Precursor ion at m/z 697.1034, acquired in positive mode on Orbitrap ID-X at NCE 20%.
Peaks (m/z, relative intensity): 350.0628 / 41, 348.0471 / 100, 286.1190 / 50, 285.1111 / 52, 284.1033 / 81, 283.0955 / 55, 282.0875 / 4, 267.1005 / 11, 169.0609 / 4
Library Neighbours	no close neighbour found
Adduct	[M+H]+
Neutral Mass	696.0953
Formula	C30H28N6O6S4
Fragments	350.0628 C15H16N3O3S2+; 348.0471 C15H14N3O3S2+; 169.0609 C7H9N2O3+
Class	Organoheterocyclic compounds > Indoles and derivatives
Smiles	CN1C(=O)C23CC4(C56CC78SSC(CO)(C(=O)N7C5Nc5ccccc56)N(C)C8=O)c5ccccc5NC4N2C(=O)C1(CO)SS3
Name	Chaetocin
Reported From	Chaetomium virescens, Chaetomium minutum
